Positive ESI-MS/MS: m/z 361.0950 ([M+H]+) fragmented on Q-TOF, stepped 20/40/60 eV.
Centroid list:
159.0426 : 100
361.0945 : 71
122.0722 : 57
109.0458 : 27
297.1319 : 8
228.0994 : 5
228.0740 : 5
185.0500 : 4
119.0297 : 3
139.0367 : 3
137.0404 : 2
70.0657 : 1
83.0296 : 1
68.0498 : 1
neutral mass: 360.0868
formula: C14H15F3N4O2S
groups: sulfonamide, benzene ring, trifluoromethyl
smiles: O=S(=O)(Cc1ccccc1C(F)(F)F)NC1CCCn2ncnc21
